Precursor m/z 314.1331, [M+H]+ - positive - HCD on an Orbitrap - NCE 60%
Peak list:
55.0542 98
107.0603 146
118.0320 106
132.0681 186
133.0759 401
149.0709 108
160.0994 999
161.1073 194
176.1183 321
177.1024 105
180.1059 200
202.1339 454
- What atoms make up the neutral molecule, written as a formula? C14H20FN3O2S
- What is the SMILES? O=S(=O)(c1ccnc(N2CCCC(F)C2)c1)N1CCCC1
